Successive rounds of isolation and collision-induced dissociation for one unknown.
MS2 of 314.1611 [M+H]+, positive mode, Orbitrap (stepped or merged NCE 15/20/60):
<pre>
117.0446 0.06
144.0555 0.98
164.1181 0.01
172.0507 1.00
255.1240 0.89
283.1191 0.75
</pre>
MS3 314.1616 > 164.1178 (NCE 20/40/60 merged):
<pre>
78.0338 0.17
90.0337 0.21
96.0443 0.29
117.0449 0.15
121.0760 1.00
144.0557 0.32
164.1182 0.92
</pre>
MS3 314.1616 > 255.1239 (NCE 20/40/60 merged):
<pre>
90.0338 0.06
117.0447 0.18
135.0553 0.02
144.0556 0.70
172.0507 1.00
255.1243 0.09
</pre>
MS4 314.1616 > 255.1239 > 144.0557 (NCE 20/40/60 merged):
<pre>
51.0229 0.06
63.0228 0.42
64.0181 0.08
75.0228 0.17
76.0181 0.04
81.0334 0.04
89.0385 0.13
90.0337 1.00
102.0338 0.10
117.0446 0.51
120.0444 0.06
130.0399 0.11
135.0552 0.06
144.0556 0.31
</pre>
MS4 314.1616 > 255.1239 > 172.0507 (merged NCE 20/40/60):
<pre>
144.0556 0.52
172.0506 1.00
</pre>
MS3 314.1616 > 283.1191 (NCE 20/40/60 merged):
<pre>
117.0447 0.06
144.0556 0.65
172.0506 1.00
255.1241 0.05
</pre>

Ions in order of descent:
C16H20N5O2+ -(C2H5NO)-> C14H15N4O+ -(C6H9NO)-> C8H6N3+
C16H20N5O2+ -(C2H5NO)-> C14H15N4O+ -(C5H9N)-> C9H6N3O+
C16H20N5O2+ -(CH5N)-> C15H15N4O2+
formula: C16H19N5O2
smiles: CNC(=O)C1CCCCN1C(=O)c1cccc(-c2ncn[nH]2)c1
